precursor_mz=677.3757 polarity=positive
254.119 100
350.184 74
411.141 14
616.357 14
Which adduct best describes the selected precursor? [2M+Na]+. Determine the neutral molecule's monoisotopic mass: 327.1947. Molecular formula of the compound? C19H25N3O2. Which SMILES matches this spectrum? Cc1cc(C)n(C(C)CC(=O)N2CCc3ccccc3C2CO)n1. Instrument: Bruker timsTOF Pro 2. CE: 60 eV. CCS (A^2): 257.9.
